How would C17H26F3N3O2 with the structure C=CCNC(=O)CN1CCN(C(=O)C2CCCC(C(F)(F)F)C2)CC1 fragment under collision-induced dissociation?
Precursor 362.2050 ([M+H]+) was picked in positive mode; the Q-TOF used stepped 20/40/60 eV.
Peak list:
{m/z: 362.2063, relInt: 100; m/z: 99.0923, relInt: 96; m/z: 184.1450, relInt: 68; m/z: 277.1530, relInt: 56; m/z: 131.0672, relInt: 54; m/z: 111.0611, relInt: 36; m/z: 151.0734, relInt: 21; m/z: 109.0454, relInt: 15; m/z: 222.1109, relInt: 11; m/z: 91.0550, relInt: 8; m/z: 248.1267, relInt: 7; m/z: 70.0661, relInt: 6}
CCS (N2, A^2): 195.0
